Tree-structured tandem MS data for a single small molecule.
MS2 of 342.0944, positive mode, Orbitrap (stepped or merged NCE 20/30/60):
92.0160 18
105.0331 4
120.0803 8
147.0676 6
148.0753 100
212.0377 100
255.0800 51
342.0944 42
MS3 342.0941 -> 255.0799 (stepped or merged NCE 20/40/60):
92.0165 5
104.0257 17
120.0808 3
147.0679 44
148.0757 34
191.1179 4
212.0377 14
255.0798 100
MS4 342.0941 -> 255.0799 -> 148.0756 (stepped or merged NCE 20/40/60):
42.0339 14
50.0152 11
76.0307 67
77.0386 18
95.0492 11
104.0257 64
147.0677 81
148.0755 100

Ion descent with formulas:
C14H20N3O3S2+ -(C3H5NS)-> C11H15N2O3S+ -(C2H5NO2S)-> C9H10NO+
1. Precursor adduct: [M+H]+
2. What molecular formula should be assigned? C14H19N3O3S2
3. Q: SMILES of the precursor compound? CCSC1=NCCN1C(=O)c1ccc(S(=O)(=O)N(C)C)cc1
